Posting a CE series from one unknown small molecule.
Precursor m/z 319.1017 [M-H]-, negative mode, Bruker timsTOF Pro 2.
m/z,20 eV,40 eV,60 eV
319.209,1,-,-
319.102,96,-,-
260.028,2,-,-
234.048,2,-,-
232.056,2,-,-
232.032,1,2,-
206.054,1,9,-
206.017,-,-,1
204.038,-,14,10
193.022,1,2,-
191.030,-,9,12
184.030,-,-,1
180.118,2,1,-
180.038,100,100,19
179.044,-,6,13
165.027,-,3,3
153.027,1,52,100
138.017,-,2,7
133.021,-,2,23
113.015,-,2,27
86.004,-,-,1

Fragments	204.038 C10H4F2N3-, 180.038 C8H4F2N3-, 179.044 C9H5F2N2-
Formula	C15H14F2N4O2
Name	3-[(6,7-difluoroquinazolin-4-yl)amino]-1-(propan-2-yl)pyrrolidine-2,5-dione
Smiles	CC(C)N1C(=O)CC(Nc2ncnc3cc(F)c(F)cc23)C1=O
